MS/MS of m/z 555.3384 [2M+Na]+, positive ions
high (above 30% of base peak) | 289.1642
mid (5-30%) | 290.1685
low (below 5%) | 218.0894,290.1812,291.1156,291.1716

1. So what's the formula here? C13H22N4O2
2. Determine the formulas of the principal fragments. 289.1642 C13H22N4NaO2+
3. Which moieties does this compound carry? methoxy; urea; pyrazole
4. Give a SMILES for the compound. COCCn1nc(C)c(NC(=O)N2CC(C)C2)c1C
5. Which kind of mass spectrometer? Bruker timsTOF Pro 2
6. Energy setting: stepped 20/40/60 eV
7. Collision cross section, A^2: 224.6
